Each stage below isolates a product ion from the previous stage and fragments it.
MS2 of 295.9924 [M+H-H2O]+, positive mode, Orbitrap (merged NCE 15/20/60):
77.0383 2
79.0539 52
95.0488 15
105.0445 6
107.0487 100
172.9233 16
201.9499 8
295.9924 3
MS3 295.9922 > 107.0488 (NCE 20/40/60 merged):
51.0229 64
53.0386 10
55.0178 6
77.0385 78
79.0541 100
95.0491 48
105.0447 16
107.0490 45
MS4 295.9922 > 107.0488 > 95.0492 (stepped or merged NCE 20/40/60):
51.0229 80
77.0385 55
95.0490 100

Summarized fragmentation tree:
C12H11BrNO3+ -(C5H4BrNO2)-> C7H7O+ -(C)-> C6H7O+
Q: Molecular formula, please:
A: C12H12BrNO4
Q: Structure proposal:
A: O=C(NCCC(O)c1ccco1)c1ccc(Br)o1
